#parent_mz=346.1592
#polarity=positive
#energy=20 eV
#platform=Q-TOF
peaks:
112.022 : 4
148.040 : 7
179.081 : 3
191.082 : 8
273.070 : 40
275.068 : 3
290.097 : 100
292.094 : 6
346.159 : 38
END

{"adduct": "[M+H]+", "formula": "C18H23N3O2S", "groups": "amide, benzene ring, thiazole", "smiles": "Cc1ncc(CN(C)C(=O)c2ccc(C(=O)NC(C)(C)C)cc2)s1", "name": "N4-tert-butyl-N1-methyl-N1-[(2-methyl-1,3-thiazol-5-yl)methyl]benzene-1,4-dicarboxamide"}
